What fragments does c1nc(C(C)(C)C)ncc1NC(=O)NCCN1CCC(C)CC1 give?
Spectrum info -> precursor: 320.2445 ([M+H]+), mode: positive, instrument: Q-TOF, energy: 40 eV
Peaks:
short, up to 5%: [100.113,169.134,206.117]
medium, 5 to 30%: [143.155,178.099]
tall, over 30%: [126.129,221.141]
Collision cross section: 191.3
